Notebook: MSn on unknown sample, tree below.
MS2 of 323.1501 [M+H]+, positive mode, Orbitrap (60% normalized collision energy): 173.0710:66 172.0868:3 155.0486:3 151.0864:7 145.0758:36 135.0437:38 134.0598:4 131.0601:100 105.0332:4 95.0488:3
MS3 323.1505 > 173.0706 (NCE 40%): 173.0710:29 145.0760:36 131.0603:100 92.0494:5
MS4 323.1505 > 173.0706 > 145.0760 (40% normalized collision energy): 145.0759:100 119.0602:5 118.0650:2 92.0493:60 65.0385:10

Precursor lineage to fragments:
C18H19N4O2+ -(C8H10N2O)-> C10H9N2O+ -(CO)-> C9H9N2+
{"formula": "C18H18N4O2", "smiles": "COc1ccc(C=NNC(=O)CCc2nc3ccccc3[nH]2)cc1"}
